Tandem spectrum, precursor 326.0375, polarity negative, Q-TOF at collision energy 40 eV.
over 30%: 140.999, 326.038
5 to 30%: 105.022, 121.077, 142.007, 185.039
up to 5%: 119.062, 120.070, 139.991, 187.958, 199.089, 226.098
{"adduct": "[M-H]-", "formula": "C13H14ClN3O3S", "smiles": "O=S(=O)(Nc1cc(O)ccc1Cl)c1cnc2n1CCCC2"}
